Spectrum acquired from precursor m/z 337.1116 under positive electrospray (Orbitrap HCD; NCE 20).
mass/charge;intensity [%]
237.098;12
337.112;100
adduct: [M+H]+
formula: C12H15F3N4O4
fragments: 237.098 C10H13N4O3+
smiles: Cn1c(=O)cc(N2CCC(NC(=O)OCC(F)(F)F)C2)[nH]c1=O
